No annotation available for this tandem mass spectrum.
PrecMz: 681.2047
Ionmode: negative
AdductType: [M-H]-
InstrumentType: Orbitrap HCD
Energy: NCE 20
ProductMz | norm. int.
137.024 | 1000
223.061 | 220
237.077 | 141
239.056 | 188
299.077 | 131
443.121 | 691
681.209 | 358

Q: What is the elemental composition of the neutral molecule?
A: C31H38O17
Q: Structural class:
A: Phenylpropanoids and polyketides > Cinnamic acids and derivatives > Hydroxycinnamic acids and derivatives
Q: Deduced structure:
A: C1(O)C(O)C(COC(=O)c2ccc(O)cc2)OC(OC2(CO)OC(CO)C(O)C2OC(=O)C=Cc2cc(OC)c(OC)c(OC)c2)C1O
Q: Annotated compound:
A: Tenuifoliside A
Q: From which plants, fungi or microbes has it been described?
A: Polygala tenuifolia, Polygala sibirica
